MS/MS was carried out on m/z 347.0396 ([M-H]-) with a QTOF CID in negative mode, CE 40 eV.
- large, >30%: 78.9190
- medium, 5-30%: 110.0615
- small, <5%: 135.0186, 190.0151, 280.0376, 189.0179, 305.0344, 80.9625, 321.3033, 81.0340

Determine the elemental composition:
C16H17BrN2O2
Elemental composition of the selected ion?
C16H16BrN2O2-
For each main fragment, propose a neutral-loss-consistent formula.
110.0615 C6H8NO-, 78.9190 Br-
Which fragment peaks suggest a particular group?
78.9190 = bromide
What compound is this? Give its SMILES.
CCc1onc(C)c1C(=O)Nc1cc2c(cc1Br)CCC2
Which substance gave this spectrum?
N-(6-bromo-2,3-dihydro-1H-inden-5-yl)-5-ethyl-3-methyl-1,2-oxazole-4-carboxamide
